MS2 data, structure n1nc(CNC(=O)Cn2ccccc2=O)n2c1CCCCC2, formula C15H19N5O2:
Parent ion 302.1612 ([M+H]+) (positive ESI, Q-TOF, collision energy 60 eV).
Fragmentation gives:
* moz 78.0350 abundance 17 assignment C5H4N+
* moz 80.0507 abundance 100 assignment C5H6N+
* moz 83.0488 abundance 3
* moz 95.0614 abundance 2
* moz 96.0568 abundance 16 assignment C4H6N3+
* moz 96.0818 abundance 8
* moz 108.0457 abundance 43 assignment C6H6NO+
* moz 122.0719 abundance 2 assignment C6H8N3+
* moz 136.0403 abundance 5 assignment C7H6NO2+
* moz 138.1034 abundance 31 assignment C7H12N3+
* moz 150.1031 abundance 27 assignment C8H12N3+
* moz 165.1146 abundance 5 assignment C8H13N4+
* moz 167.1289 abundance 2 assignment C8H15N4+
